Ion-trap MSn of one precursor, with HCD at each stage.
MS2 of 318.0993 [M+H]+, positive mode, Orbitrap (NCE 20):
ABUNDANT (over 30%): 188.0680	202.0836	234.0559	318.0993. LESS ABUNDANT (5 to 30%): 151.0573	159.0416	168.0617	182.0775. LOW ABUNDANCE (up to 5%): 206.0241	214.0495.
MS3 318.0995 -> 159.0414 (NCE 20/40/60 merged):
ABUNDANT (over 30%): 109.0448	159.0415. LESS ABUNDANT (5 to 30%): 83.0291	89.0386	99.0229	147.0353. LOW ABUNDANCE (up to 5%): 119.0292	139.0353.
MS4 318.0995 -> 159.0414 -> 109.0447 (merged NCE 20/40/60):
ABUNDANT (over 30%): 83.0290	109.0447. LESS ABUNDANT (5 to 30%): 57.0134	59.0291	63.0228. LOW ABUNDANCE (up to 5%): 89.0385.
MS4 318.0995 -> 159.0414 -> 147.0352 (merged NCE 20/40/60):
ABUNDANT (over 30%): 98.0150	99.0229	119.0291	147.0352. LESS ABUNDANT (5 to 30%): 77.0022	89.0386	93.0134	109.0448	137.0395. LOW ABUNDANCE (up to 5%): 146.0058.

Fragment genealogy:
C12H15F3N5S+ -(C4H9N5S)-> C8H6F3+ -(CF2)-> C7H6F+
1. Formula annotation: C12H14F3N5S
2. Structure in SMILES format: Cn1nnnc1SCCNCc1ccccc1C(F)(F)F
3. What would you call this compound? 2-[(1-methyl-1H-tetraazol-5-yl)sulfanyl]-N-[2-(trifluoromethyl)benzyl]ethanamine
